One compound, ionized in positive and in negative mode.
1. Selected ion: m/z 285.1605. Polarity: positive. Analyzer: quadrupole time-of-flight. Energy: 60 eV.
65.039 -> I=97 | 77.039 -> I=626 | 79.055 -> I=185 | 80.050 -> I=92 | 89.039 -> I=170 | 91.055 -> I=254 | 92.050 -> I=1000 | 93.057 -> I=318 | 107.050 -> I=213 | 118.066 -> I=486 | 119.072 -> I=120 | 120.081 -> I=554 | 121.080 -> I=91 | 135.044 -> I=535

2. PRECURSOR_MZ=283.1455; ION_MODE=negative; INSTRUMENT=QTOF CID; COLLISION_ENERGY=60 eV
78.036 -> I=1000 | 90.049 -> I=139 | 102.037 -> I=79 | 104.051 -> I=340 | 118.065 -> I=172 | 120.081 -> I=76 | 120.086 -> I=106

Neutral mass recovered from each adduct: 284.1532 from 285.1605 as [M+H]+; 284.1528 from 283.1455 as [M-H]-.
1. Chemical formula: C17H20N2O2
2. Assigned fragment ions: from the [M+H]+ precursor, 135.044 C8H7O2+; 120.081 C8H10N+; 118.066 C8H8N+; 92.050 C6H6N+; 77.039 C6H5+
3. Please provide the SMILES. CCC(c1ccncc1)N(C)Cc1cccc(C(=O)O)c1
4. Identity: 3-({methyl[1-(pyridin-4-yl)propyl]amino}methyl)benzoic acid
